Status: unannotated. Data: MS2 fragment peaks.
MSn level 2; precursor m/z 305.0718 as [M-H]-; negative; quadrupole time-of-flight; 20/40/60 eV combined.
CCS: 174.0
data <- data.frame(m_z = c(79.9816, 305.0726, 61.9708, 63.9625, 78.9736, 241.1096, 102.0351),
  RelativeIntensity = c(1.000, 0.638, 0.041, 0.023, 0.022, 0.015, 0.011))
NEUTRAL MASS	306.0787
PRECURSOR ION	C13H13N4O3S-
FRAGMENTS	79.9816 H2NO2S-; 61.9708 NOS-
FORMULA	C13H14N4O3S
RDBE	9
GROUPS	amide; sulfonamide; benzene ring; pyrrolidine
SMILES	S(N)(=O)(=O)C1CCN(C(=O)c2cnc3ccccc3n2)C1
